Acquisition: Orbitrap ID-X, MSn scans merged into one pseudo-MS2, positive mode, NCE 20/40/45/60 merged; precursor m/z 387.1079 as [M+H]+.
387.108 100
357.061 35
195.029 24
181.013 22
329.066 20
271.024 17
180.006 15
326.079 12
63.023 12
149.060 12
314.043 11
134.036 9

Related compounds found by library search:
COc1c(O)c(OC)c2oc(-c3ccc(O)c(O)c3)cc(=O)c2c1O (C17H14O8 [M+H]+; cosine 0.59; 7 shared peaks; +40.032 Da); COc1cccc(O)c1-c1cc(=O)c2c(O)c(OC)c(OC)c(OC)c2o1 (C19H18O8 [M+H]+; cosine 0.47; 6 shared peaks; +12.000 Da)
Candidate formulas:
C9H14F4N10OS (-0.7 ppm), C20H18O8 (+1.2 ppm), C15H21F3O6S (-1.2 ppm), C9H22F3N4O5PS (+1.5 ppm), C13H15F5N4O4 (-1.9 ppm); 83 CHNOPSFCl formulas within 5 ppm
Proposed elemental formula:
C20H18O8
Note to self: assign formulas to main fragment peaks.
357.061 C18H13O8+; 329.066 C17H13O7+; 326.079 C18H14O6+; 149.060 C9H9O2+; 134.036 C8H6O2+
Class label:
O-methylated isoflavonoids
Biosynthetic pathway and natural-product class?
Shikimates and Phenylpropanoids / Isoflavonoids / Isoflavones
Chemical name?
Irisflorentin
Structural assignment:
COc1cc(-c2coc3cc4c(c(OC)c3c2=O)OCO4)cc(OC)c1OC
Family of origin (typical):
Iridaceae
